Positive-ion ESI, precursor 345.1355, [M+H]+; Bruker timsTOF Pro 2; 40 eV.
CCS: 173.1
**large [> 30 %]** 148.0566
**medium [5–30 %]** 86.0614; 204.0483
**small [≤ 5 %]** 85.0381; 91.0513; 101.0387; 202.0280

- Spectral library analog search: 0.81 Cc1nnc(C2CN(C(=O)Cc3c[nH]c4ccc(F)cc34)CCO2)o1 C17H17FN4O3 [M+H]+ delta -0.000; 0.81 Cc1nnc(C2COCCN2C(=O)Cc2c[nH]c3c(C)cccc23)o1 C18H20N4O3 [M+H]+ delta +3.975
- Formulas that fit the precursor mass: C13H16N10S (+0.6 ppm), C17H17FN4O3 (-0.7 ppm), C11H23Cl2FN6O (-3.5 ppm), C10H14F2N10O2 (+3.8 ppm), C10H22FN4O6P (+6.2 ppm); 71 CHNOPSFCl formulas within 10 ppm
- What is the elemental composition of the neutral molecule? C17H17FN4O3
- Write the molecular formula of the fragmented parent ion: C17H18FN4O3+
- Mass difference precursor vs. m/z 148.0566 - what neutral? C8H11N3O3
- Report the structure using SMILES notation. n1nc(C2COCCN2C(=O)Cc2c[nH]c3ccc(F)cc23)oc1C
- What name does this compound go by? 2-(5-fluoro-1H-indol-3-yl)-1-[3-(5-methyl-1,3,4-oxadiazol-2-yl)morpholin-4-yl]ethan-1-one
